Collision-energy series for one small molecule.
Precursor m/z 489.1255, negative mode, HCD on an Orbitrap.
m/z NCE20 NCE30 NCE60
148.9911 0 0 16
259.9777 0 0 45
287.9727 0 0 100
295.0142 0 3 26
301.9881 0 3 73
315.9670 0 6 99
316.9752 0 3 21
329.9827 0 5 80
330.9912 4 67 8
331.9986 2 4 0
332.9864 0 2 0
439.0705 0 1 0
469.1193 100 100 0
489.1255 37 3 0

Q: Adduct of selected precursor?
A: [M-H]-
Q: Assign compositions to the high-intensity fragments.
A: 469.1193 C24H23Cl2N4O2-; 330.9912 C15H7Cl2N3O2-; 329.9827 C15H6Cl2N3O2-; 316.9752 C14H5Cl2N3O2-; 315.9670 C14H4Cl2N3O2-; 301.9881 C14H6Cl2N3O-
Q: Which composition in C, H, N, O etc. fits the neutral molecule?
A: C24H25Cl2FN4O2
Q: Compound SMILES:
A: COc1cc2c(Nc3ccc(Cl)c(Cl)c3F)ncnc2cc1OCC1CC2CN(C)CC2C1
Q: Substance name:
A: Tesevatinib
